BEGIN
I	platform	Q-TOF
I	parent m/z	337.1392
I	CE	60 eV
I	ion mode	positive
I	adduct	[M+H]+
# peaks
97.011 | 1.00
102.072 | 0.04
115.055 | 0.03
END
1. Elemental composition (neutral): C17H21FN2O2S
2. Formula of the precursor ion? C17H22FN2O2S+
3. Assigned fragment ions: 102.072 C5H9FN+
4. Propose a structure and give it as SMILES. CN(CC1CC(F)CN1Cc1cccs1)C(=O)Cc1ccoc1
5. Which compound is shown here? N-{[(2S,4S)-4-fluoro-1-[(thiophen-2-yl)methyl]pyrrolidin-2-yl]methyl}-2-(furan-3-yl)-N-methylacetamide
